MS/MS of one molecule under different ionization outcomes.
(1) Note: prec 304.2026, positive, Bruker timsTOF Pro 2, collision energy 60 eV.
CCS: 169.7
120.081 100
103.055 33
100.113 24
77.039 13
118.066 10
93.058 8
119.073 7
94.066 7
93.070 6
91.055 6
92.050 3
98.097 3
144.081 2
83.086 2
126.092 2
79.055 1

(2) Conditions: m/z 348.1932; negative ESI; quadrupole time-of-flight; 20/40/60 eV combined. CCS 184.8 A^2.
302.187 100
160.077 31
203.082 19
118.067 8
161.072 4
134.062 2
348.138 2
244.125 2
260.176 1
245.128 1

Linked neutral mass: 303.1953 from 304.2026 as [M+H]+; 303.1950 from 348.1932 as [M+HCOO]-
Empirical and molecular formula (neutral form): C17H25N3O2. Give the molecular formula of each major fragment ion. from the [M+HCOO]- precursor, 302.187 C17H24N3O2-; 203.082 C11H11N2O2-; 161.072 C9H9N2O-; 160.077 C10H10NO-; 118.067 C8H8N-. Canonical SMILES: CC(NC(=O)N1CCCCCC1)c1cccc(NC(C)=O)c1.
